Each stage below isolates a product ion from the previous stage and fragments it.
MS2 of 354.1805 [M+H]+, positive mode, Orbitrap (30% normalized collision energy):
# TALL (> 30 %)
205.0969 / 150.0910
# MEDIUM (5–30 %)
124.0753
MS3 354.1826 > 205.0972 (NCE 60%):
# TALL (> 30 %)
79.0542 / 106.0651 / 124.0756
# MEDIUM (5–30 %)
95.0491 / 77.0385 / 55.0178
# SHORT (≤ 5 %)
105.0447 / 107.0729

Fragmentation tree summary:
C20H24N3O3+ -(C9H11NO)-> C11H13N2O2+
FORMULA	C20H23N3O3
SMILES	COc1ccc(C)cc1N1CC(C(=O)NCc2cccc(C)n2)CC1=O
